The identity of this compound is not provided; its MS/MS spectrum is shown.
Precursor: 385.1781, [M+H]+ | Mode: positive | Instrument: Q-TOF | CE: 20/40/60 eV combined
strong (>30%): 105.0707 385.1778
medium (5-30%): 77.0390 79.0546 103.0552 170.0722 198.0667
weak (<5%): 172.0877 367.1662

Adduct [M+H]+ -> M = 385.1781 - 1.0073 = 384.1708 Da
Elemental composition C22H20N6O (+2.5 ppm, RDBE 16), picked from 90 formulas within 10 ppm.
So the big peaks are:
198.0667 C11H8N3O+, loss of C11H13N3
172.0877 C10H10N3+, loss of C12H11N3O
170.0722 C10H8N3+, loss of C12H13N3O
105.0707 C8H9+, loss of C14H12N6O
103.0552 C8H7+, loss of C14H14N6O
79.0546 C6H7+, loss of C16H14N6O
77.0390 C6H5+, loss of C16H16N6O; phenyl
Structural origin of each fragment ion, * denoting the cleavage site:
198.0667 *C(=O)c1ccc(Nc2ncccn2)cc1
172.0877 *c1ccc(Nc2ncccn2)cc1
170.0722 *c1ccc(Nc2ncccn2)cc1
105.0707 *Cc1ccccc1C
Output: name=N-{1-[(2-methylphenyl)methyl]-1H-pyrazol-3-yl}-4-[(pyrimidin-2-yl)amino]benzamide; formula=C22H20N6O; smiles=Cc1ccccc1Cn1ccc(NC(=O)c2ccc(Nc3ncccn3)cc2)n1
